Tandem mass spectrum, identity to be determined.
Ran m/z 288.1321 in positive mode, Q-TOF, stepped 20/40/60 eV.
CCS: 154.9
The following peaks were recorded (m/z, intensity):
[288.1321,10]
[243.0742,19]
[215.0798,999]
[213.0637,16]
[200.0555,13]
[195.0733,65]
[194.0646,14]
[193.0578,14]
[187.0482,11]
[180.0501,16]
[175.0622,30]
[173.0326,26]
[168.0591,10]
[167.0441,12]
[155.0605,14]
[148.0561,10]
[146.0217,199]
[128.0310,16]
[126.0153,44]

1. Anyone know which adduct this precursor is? [M+H]+
2. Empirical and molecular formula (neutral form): C13H16F3N3O
3. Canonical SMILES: CN(C)C(=O)C1CCCN1c1cccc(C(F)(F)F)n1
